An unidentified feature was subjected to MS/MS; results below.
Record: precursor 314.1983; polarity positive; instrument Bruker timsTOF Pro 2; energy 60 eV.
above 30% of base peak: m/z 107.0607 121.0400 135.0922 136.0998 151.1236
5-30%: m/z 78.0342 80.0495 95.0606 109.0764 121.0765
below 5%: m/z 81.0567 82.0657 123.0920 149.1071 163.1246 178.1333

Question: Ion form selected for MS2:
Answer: [M+H]+
Question: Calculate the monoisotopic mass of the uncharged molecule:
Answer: 313.1903
Question: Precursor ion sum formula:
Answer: C17H24N5O+
Question: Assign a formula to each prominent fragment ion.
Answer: 151.1236 C9H15N2+; 136.0998 C8H12N2+; 135.0922 C8H11N2+; 121.0400 C6H5N2O+; 107.0607 C6H7N2+
Question: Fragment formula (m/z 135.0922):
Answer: C8H11N2+
Question: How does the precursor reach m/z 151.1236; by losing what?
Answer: C8H9N3O
Question: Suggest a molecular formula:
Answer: C17H23N5O
Question: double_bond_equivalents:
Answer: 9
Question: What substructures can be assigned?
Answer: amide; tertiary amine; pyridine; imidazole
Question: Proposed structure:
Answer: CC(C)c1nc2c(n1C)CCN(CC(=O)Nc1cccnc1)C2
